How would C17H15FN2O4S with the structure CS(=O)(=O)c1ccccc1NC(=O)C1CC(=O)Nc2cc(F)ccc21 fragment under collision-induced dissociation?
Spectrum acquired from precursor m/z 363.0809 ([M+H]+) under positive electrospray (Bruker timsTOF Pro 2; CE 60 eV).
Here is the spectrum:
109.0449 ... 7 "C7H6F+"; 126.0342 ... 6 "C9H4N+"; 136.0562 ... 5 "C8H7FN+"; 146.0408 ... 100 "C9H5FN+"; 164.0514 ... 22 "C9H7FNO+"
CCS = 173.2
